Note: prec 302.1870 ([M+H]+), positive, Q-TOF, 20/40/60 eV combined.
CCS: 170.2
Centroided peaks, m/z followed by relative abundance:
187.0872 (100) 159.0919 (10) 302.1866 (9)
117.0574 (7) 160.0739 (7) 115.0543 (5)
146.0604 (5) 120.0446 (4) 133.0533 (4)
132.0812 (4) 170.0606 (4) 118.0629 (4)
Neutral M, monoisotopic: 301.1790
State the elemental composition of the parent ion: C17H24N3O2+
Interpreted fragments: 187.0872 C11H11N2O+; 170.0606 C11H8NO+; 159.0919 C10H11N2+
Which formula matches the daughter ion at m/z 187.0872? C11H11N2O+
Which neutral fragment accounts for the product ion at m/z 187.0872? C6H13NO
Top-ranked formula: C17H23N3O2
IHD? 8
Which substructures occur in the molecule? methoxy, secondary amine, benzene ring, pyrazole
Molecule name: [(3-ethyloxetan-3-yl)methyl]({[1-(2-methoxyphenyl)-1H-pyrazol-5-yl]methyl})amine
Putative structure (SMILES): CCC1(CNCc2ccnn2-c2ccccc2OC)COC1
